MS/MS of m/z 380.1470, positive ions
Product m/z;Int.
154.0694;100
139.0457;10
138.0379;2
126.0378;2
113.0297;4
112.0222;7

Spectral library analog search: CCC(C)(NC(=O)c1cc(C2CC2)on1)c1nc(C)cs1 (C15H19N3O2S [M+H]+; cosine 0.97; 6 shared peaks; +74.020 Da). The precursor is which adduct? [M+H]+. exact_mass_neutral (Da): 379.1388. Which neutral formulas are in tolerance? C15H26NO8P (+0.3 ppm), C18H25N3O2S2 (+2.4 ppm), C15H27ClN3O4P (-8.0 ppm); 103 CHNOPSFCl formulas within 10 ppm. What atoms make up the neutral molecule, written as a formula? C18H25N3O2S2. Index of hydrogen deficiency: 8. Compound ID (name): 1-methyl-N-[2-(4-methyl-1,3-thiazol-2-yl)butan-2-yl]-1,2,3,4-tetrahydroquinoline-7-sulfonamide. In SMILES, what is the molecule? CCC(C)(NS(=O)(=O)c1ccc2c(c1)N(C)CCC2)c1nc(C)cs1. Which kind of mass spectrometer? Bruker timsTOF Pro 2. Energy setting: 20/40/60 eV combined. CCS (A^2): 190.1.
